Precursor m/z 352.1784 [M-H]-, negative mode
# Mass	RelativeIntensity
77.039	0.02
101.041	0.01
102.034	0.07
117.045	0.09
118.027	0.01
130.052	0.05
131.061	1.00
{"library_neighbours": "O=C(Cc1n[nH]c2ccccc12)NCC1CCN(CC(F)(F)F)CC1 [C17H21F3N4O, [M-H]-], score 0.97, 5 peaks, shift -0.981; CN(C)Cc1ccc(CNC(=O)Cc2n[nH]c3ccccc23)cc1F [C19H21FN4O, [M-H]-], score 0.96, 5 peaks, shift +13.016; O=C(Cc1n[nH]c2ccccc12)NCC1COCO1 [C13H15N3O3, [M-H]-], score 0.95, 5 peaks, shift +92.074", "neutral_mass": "353.1852", "formula": "C19H23N5O2", "fragments": "131.061 C8H7N2-, 130.052 C8H6N2-, 117.045 C7H5N2-, 102.034 C7H4N-", "smiles": "Cc1nn(C)c(C)c1C1OCCC1NC(=O)Cc1n[nH]c2ccccc12", "name": "2-(1H-indazol-3-yl)-N-[(2R,3S)-2-(1,3,5-trimethyl-1H-pyrazol-4-yl)oxolan-3-yl]acetamide", "instrument": "Bruker timsTOF Pro 2", "collision_energy": "60 eV", "ccs": "188.8"}
